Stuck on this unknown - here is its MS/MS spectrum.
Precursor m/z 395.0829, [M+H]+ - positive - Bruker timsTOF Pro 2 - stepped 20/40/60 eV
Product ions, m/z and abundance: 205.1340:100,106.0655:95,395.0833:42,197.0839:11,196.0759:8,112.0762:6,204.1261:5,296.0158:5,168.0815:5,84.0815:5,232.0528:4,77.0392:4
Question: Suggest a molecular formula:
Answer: C18H19ClN2O4S
Question: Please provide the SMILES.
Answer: O=C1CCCCN1Cc1cccc(NS(=O)(=O)c2cccc(Cl)c2O)c1
Question: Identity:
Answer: 3-chloro-2-hydroxy-N-{3-[(2-oxopiperidin-1-yl)methyl]phenyl}benzene-1-sulfonamide
